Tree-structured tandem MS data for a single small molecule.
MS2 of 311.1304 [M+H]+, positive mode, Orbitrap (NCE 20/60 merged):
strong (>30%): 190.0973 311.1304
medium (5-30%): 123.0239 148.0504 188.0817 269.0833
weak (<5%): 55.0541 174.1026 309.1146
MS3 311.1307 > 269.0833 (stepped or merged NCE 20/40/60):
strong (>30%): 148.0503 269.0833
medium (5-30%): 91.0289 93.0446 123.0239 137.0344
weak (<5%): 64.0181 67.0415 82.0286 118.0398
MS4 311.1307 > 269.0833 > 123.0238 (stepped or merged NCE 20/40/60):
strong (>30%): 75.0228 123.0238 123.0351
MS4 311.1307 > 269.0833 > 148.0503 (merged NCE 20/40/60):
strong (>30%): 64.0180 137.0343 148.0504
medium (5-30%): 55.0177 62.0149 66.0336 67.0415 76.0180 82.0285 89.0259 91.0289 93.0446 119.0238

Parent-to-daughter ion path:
C17H16FN4O+ -(C3H6)-> C14H10FN4O+ -(C7H4FN)-> C7H6N3O+
Question: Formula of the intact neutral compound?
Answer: C17H15FN4O
Question: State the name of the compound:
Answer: 4-[5-(2-FLUOROPHENYL)-1,2,4-OXADIAZOL-3-YL]-2-(PYRROLIDIN-1-YL)PYRIDINE
Question: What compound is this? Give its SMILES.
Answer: Fc1ccccc1-c1nc(-c2ccnc(N3CCCC3)c2)no1
